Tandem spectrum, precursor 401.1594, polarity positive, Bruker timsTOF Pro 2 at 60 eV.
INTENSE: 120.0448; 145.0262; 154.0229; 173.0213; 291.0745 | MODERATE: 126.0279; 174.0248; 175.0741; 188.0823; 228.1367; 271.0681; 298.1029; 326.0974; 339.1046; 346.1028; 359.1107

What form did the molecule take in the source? [M+H]+
Mass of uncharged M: 400.1511
What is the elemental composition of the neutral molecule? C21H19F3N4O
Which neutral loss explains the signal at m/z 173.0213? C13H16N4
SMILES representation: O=C(Nc1ccc(-c2nnc3n2CCCCC3)cc1)c1ccc(C(F)(F)F)cc1
